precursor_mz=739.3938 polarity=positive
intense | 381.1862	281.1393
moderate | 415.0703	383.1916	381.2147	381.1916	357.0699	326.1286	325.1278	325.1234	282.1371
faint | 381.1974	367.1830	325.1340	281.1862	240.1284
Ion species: [2M+Na]+
Which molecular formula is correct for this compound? C19H26N4O3
Which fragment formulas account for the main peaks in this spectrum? 325.1278 C15H18N4NaO3+; 281.1393 C16H17N4O+
Molecular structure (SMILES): CC(C)(C)OC(=O)N1CCN(Cc2nnc(Cc3ccccc3)o2)CC1
Which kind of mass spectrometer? Bruker timsTOF Pro 2
Energy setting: 40 eV
CCS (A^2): 265.4
